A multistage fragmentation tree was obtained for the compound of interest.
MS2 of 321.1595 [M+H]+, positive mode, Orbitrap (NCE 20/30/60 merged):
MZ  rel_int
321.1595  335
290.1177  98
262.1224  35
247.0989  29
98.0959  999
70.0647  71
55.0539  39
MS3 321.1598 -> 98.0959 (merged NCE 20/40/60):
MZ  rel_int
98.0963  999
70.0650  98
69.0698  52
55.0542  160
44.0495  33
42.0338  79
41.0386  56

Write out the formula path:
C20H21N2O2+ -(C14H9NO2)-> C6H12N+
Formula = C20H20N2O2
Smiles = O=C(CN1CCCCC1)Nc1cccc2c1C(=O)c1ccccc1-2
